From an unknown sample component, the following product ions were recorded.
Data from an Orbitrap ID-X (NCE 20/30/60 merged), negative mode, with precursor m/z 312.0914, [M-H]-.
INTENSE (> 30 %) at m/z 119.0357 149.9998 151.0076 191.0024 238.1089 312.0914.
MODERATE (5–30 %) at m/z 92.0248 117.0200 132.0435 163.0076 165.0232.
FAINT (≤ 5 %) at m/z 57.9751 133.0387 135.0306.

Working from [M-H]-: M = 312.0914 + 1.0073 = 313.0987 Da.
23 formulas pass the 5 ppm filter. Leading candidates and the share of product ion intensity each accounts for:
C10H15F4N5S +0.8 ppm, 62%
C15H15N5OS -3.4 ppm, 100%
C9H14F3N5O4 -3.6 ppm, 62%
Top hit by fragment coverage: C15H15N5OS [-3.4 ppm, RDBE 11]
Sub-formulas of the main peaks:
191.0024 C7H3N4OS-, loss of C8H11N
151.0076 C5H3N4S-, loss of C10H11NO
149.9998 C5H2N4S-, loss of C10H12NO
119.0357 C5H3N4-, loss of C10H11NOS
117.0200 C5HN4-, loss of C10H13NOS
Which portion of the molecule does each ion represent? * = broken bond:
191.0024 *C(=O)CSc1ncnc2nc[nH]c12
151.0076 *Sc1ncnc2nc[nH]c12
149.9998 *Sc1ncnc2nc[nH]c12
119.0357 *c1ncnc2nc[nH]c12
Record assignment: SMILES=Cc1cccc(C)c1NC(=O)CSc1ncnc2nc[nH]c12; formula=C15H15N5OS
